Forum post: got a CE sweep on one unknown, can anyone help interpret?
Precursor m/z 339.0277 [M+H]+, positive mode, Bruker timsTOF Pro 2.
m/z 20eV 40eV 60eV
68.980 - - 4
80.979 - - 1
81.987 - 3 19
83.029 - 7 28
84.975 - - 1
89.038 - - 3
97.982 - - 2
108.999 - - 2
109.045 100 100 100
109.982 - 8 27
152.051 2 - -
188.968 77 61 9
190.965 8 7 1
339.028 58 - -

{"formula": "C14H11FN2O3S2", "smiles": "CS(=O)(=O)c1cc(-c2nc(Cc3ccccc3F)no2)cs1"}
